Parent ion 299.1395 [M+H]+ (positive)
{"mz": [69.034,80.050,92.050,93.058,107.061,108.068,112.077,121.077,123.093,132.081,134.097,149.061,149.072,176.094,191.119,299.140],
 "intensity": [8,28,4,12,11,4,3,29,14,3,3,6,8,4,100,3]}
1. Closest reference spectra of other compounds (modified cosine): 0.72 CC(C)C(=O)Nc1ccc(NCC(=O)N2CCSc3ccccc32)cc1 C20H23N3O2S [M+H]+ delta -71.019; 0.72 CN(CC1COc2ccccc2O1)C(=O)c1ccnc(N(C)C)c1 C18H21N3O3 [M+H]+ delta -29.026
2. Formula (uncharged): C17H18N2O3
3. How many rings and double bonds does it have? 10
4. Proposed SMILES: CC1Oc2ccccc2OC1C(=O)N(C)Cc1ccncc1
5. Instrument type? Bruker timsTOF Pro 2
6. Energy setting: 40 eV
7. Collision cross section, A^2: 165.8
